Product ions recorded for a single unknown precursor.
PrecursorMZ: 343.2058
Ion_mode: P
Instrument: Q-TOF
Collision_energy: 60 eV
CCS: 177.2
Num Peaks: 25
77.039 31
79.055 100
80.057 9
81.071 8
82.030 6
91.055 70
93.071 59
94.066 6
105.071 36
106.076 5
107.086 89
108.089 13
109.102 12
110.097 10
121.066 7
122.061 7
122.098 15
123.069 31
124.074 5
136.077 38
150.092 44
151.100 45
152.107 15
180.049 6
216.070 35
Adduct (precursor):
[M+H]+
How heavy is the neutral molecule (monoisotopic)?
342.1977
Give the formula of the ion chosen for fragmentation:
C17H31N2O3S+
Q: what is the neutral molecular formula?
C17H30N2O3S
Structural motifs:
urea, piperidine
Candidate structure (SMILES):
N(CC1C(C)(C)C1(C)C)C(=O)N1CCCC2(CCS(=O)(=O)C2)C1
